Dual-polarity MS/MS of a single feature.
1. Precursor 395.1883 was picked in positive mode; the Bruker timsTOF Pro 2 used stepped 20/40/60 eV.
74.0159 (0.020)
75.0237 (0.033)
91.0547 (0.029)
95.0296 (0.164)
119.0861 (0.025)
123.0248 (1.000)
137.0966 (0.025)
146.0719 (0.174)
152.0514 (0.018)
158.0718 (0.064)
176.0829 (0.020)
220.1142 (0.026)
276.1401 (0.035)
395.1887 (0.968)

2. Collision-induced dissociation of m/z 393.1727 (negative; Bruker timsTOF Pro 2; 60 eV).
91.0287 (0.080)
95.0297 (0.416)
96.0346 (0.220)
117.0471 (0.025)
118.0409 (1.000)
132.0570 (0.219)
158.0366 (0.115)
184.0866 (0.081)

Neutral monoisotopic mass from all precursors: 394.1810 from 395.1883 as [M+H]+; 394.1800 from 393.1727 as [M-H]-.
Identify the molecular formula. C22H23FN4O2. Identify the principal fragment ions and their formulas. from the [M-H]- precursor, 184.0866 C11H10N3-; 132.0570 C7H6N3-; 118.0409 C6H4N3-; 95.0297 C6H4F-; 91.0287 C5H3N2-. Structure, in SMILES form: N#Cc1cccnc1NC1CCOC1C1CCN(C(=O)c2ccccc2F)CC1.
